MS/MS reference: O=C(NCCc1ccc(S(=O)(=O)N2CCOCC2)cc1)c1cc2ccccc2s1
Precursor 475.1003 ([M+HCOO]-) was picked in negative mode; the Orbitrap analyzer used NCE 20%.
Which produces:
mz,intensity
429.095,999
240.069,340
44.998,69
133.011,52
